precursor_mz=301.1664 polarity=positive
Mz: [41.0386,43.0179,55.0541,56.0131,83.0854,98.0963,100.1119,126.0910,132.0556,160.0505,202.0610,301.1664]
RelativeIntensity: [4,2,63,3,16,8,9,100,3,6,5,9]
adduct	[M+H]+
candidate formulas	C16H20N4O2 (+1.7 ppm), C12H25FO7 (+2.3 ppm), C16H28OS2 (+3.2 ppm), C15H25ClN2O2 (-4.4 ppm); 13 CHNOPSFCl formulas within 5 ppm
formula	C16H20N4O2
rdbe	9
smiles	Cc1nc(-c2ccccc2NC(=O)N2CCCCCC2)no1
instrument	Orbitrap ID-X, MSn scans merged into one pseudo-MS2
collision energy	NCE 15/20/40/60 merged
